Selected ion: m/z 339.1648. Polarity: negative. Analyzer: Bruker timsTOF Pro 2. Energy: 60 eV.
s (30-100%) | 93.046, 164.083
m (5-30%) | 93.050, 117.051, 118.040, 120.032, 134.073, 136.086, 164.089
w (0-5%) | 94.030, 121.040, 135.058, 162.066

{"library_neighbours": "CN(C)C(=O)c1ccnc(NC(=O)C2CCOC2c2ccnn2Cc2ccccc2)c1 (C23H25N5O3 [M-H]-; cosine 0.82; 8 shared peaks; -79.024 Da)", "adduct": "[M-H]-", "neutral_mass": "340.1711", "candidate_formulas": "C15H29FO5S (+0.3 ppm), C16H22F2N4O2 (+2.9 ppm), C18H29ClN2S (-5.6 ppm), C15H26F2O6 (+6.9 ppm); 39 CHNOPSFCl formulas within 10 ppm", "formula": "C16H22F2N4O2", "precursor_ion": "C16H21F2N4O2-", "smiles": "CN(C)C(=O)c1ccnc(NC(=O)NCCC2CCC(F)(F)C2)c1"}
